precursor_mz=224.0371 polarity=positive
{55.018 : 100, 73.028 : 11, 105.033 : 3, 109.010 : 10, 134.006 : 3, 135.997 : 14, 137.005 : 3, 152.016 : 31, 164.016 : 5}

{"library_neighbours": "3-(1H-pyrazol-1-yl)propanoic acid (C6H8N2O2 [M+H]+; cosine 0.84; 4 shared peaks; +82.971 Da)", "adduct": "[M+H]+", "neutral_mass": "223.0303", "formula": "C10H9NO3S", "fragments": "164.016 C8H6NOS+; 152.016 C7H6NOS+; 73.028 C3H5O2+; 55.018 C3H3O+", "rdbe": "7", "smiles": "O=C(O)CCn1sc2ccccc2c1=O", "instrument": "Orbitrap ID-X", "collision_energy": "NCE 60%"}
